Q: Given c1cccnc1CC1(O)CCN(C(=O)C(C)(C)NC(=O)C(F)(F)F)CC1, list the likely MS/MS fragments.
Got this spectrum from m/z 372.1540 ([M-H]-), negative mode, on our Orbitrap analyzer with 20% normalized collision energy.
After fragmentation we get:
Mass | Rel. Int. | Ion
68.9953 | 5 | CF3-
92.0500 | 37 | C6H6N-
127.0507 | 35 | C5H7N2O2-
197.0536 | 28 | 
209.0923 | 2 | C10H13N2O3-
220.1085 | 6 | 
279.0954 | 93 | 
372.1536 | 100 | C17H21F3N3O3-
